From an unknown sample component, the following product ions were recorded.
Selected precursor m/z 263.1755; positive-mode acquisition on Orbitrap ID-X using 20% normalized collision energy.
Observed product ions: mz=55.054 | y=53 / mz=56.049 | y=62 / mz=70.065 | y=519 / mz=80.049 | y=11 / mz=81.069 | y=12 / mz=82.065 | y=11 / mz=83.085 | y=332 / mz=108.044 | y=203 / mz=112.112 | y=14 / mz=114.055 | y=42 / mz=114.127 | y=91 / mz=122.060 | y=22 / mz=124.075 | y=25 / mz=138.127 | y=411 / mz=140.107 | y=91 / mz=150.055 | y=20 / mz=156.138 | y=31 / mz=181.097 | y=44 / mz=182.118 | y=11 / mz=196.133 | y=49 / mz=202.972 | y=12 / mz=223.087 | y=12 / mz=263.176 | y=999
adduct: [M+H]+
neutral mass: 262.1681
formula: C15H22N2O2
smiles: C1CCC(CN(C)C(=O)Cc2cc(C3CC3)no2)C1
